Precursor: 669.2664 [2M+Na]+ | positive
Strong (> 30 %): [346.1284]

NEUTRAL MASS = 323.1382
FORMULA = C17H17N5O2
PRECURSOR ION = C34H34N10NaO4+
INSTRUMENT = Bruker timsTOF Pro 2
COLLISION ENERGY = 20 eV
CCS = 241.8
